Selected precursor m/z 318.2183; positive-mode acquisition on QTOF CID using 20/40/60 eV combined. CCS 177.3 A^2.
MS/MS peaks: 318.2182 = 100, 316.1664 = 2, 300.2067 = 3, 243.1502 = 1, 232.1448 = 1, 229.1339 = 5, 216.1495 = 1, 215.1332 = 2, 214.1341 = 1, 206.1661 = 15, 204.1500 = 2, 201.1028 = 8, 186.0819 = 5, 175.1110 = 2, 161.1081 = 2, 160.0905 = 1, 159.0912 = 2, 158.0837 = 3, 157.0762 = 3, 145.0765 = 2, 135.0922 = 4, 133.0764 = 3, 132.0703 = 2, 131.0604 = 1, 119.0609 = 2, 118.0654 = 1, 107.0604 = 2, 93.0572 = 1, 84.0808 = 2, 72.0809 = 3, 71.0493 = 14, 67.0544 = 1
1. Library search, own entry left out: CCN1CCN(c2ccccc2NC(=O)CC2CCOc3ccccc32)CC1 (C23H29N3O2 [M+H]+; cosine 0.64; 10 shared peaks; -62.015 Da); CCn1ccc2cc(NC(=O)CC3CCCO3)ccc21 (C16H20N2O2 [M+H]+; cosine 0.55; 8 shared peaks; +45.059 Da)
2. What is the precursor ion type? [M+H]+
3. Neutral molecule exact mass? 317.2103
4. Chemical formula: C18H27N3O2
5. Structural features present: amide; tertiary amine; aniline nitrogen; benzene ring; piperazine
6. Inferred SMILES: CCN1CCN(c2ccccc2NC(=O)CC2CCCO2)CC1
7. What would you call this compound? N-[2-(4-ethylpiperazin-1-yl)phenyl]-2-(oxolan-2-yl)acetamide
